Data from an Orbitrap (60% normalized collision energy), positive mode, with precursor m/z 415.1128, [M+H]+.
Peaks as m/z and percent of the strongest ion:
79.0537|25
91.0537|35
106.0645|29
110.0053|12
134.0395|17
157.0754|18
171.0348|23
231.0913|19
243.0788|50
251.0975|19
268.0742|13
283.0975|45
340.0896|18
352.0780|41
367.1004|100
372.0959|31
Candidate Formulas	C14H25ClFN4O3PS (-0.6 ppm), C21H17ClF2N4O (-0.9 ppm), C22H15FN6S (-1.9 ppm); 114 CHNOPSFCl formulas within 5 ppm
Formula	C22H15FN6S
Fragments	243.0788 C11H8FN6+, 171.0348 C10H4FN2+, 91.0537 C7H7+, 79.0537 C6H7+
Groups	benzene ring; thiophene; pyrimidine; aryl fluoride
Smiles	Cc1ccc(-n2nnnc2-c2cnc(-c3cccs3)nc2-c2ccccc2F)cc1
